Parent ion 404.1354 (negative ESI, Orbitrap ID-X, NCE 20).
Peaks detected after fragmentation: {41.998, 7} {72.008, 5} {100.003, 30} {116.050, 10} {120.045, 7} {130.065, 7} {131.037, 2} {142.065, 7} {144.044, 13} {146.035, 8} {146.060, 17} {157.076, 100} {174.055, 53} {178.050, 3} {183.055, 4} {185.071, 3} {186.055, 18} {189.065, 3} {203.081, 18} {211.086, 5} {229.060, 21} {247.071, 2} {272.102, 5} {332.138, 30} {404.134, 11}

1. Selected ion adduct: [M-H]-
2. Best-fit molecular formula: C21H19N5O4
3. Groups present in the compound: carboxylic acid; amide; benzene ring; indole
4. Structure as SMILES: CC(C(=O)NC(Cc1c[nH]c2ccccc12)C(=O)O)n1nnc2ccccc2c1=O
